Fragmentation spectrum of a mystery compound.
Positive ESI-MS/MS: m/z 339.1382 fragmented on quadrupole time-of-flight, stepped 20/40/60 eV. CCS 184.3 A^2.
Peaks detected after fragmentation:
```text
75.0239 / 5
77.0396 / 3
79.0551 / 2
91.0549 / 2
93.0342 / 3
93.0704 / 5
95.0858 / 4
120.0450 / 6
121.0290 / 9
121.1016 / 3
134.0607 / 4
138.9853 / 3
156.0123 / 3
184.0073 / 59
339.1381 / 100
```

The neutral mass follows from [M+H]+ as 339.1382 - 1.0073 = 338.1309 Da.
Filtering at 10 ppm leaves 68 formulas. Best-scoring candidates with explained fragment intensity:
C15H20FN4O2P +0.4 ppm, 100%
C14H16F2N6O2 +1.9 ppm, 97%
C16H22N2O4S +2.6 ppm, 100%
C17H15FN6O +5.3 ppm, 97%
C10H23N6O3PS +5.7 ppm, 100%
Tie-break: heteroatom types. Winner C16H22N2O4S (+2.6 ppm, RDBE 7); runner-up C15H20FN4O2P needs more element kinds.
Assign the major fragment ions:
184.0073 C7H6NO3S+, loss of C9H17NO
134.0607 C8H8NO+, loss of C8H15NO3S
120.0450 C7H6NO+, loss of C9H17NO3S
95.0858 C7H11+, loss of C9H12N2O4S
93.0704 C7H9+, loss of C9H14N2O4S
75.0239 C6H3+, loss of C10H20N2O4S
Answer: C16H22N2O4S, CC1N(C(=O)c2ccc(S(N)(=O)=O)cc2)CCC12CCOCC2
